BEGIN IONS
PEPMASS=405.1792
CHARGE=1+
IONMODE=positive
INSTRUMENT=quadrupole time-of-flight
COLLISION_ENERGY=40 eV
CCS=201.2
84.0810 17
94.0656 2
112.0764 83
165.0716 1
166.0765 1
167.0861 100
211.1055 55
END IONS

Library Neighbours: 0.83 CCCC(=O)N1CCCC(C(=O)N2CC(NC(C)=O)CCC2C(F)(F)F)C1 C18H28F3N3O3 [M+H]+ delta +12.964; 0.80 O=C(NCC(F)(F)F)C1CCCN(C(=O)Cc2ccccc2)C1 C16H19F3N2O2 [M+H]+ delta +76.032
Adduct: [M+H]+
Formula: C22H23F3N2O2
Groups: amide; benzene ring; piperidine; trifluoromethyl
Smiles: O=C(NCC(F)(F)F)C1CCN(C(=O)Cc2ccc(-c3ccccc3)cc2)CC1
